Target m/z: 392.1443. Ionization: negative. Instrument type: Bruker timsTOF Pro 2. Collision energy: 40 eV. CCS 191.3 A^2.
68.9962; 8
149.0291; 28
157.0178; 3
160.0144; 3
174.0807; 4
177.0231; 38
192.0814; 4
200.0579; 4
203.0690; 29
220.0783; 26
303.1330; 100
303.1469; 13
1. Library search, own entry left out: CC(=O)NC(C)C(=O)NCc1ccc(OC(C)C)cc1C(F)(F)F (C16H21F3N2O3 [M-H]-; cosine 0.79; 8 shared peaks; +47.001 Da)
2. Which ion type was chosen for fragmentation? [M+HCOO]-
3. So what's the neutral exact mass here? 347.1457
4. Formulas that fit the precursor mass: C15H20F3N3O3 (+1.2 ppm), C12H25Cl2F2N5 (+1.7 ppm), C20H23ClFNO (+2.5 ppm), C18H25N3S2 (-8.3 ppm); 62 CHNOPSFCl formulas within 10 ppm
5. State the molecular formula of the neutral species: C15H20F3N3O3
6. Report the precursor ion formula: C16H21F3N3O5-
7. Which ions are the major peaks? 303.1330 C14H18F3N2O2-; 220.0783 C12H11FNO2-; 203.0690 C10H10F3O-
8. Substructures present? amide; urea; benzene ring; trifluoromethyl
9. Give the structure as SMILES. C(NC(=O)C(C)NC(N)=O)c1ccc(OC(C)C)cc1C(F)(F)F
